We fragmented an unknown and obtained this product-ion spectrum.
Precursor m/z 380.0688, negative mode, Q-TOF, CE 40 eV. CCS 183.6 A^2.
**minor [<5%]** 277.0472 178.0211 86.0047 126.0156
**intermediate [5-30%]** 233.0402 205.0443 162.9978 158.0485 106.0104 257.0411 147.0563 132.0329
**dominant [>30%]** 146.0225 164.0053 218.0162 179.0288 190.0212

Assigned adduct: [M-H]-. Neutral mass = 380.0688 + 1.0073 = 381.0761 Da.
Mass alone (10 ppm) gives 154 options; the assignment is C17H14F3N3O2S, error +0.5 ppm, RDBE 11.
Can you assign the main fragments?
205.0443 C10H9N2OS-, loss of C7H4F3NO
179.0288 C8H7N2OS-, loss of C9H6F3NO
164.0053 C7H4N2OS-, loss of C10H9F3NO
147.0563 C8H7N2O-, loss of C9H6F3NOS
146.0225 C6H3F3N-, loss of C11H10N2O2S
132.0329 C7H4N2O-, loss of C10H9F3NOS
106.0104 C6HFN-, loss of C11H12F2N2O2S
Candidate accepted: COc1ccc2nc(SC(C)C(=O)Nc3ccc(F)c(F)c3F)[nH]c2c1, C17H14F3N3O2S.
